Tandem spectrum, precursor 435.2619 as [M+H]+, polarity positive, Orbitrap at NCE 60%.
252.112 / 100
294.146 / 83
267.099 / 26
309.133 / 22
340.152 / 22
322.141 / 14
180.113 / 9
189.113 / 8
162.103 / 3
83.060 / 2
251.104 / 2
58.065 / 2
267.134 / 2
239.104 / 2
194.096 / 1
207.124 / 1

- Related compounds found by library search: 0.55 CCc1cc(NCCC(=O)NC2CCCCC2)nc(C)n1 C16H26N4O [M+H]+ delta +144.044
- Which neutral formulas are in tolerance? C25H33F3N2O (+0.3 ppm), C23H30N8O (+0.8 ppm), C13H36FN8O5P (+3.7 ppm), C17H32F2N8O3 (-4.4 ppm); 38 CHNOPSFCl formulas within 5 ppm
- MolecularFormula: C23H30N8O
- Precursor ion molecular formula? C23H31N8O+
- What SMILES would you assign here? CN(C)C(=O)c1cc2cnc(Nc3ccc(N4CCNCC4)cn3)nc2n1C1CCCC1
- Molecule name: Ribociclib
